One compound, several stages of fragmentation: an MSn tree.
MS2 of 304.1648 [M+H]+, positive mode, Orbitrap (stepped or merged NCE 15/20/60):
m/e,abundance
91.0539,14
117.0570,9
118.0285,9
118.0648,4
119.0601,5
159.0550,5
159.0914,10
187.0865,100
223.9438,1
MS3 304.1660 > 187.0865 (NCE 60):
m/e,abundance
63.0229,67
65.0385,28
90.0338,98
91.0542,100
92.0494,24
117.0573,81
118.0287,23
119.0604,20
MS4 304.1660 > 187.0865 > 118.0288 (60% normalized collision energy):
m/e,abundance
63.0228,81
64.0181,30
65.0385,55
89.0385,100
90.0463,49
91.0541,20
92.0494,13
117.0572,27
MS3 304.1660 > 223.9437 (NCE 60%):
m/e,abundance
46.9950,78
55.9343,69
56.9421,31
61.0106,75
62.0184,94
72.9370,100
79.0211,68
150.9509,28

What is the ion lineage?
C16H22N3O3+ -(C5H11NO2)-> C11H11N2O+ -(C4H7N)-> C7H4NO+
1. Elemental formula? C16H21N3O3
2. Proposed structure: COC(=O)CCCNC(=O)c1ccc(N2CCC(C)=N2)cc1
